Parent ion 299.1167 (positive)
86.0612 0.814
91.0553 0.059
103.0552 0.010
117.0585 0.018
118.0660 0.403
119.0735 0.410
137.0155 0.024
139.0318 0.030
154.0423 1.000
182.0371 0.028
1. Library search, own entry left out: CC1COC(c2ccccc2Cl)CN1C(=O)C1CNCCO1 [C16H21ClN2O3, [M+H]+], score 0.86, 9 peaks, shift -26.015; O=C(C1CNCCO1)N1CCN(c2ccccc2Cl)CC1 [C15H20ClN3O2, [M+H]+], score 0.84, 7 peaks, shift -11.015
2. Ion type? [M+H]+
3. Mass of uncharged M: 298.1084
4. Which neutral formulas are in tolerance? C12H18N4O3S (-1.8 ppm), C11H22O7S (+2.7 ppm), C13H24Cl2O3 (-2.8 ppm), C14H19ClN2O3 (+3.4 ppm); 36 CHNOPSFCl formulas within 10 ppm
5. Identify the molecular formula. C14H19ClN2O3
6. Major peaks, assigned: 154.0423 C8H9ClN+, 119.0735 C8H9N+, 118.0660 C8H8N+, 91.0553 C7H7+, 86.0612 C4H8NO+
7. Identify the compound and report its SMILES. COC(CNC(=O)C1COCCN1)c1ccccc1Cl
8. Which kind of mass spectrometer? Bruker timsTOF Pro 2
9. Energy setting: 40 eV
